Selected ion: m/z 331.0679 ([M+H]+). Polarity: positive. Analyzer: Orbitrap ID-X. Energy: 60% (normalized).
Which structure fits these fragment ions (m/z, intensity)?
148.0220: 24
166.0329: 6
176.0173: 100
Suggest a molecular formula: C15H14N4OS2. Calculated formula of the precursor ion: C15H15N4OS2+. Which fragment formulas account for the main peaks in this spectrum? 176.0173 C9H6NOS+, 148.0220 C8H6NS+. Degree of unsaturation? 11. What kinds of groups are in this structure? amide, thioether, benzene ring, pyrazole, thiazole. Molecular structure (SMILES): Cc1nc2ccc(C(=O)Nc3c4c(nn3C)CSC4)cc2s1.
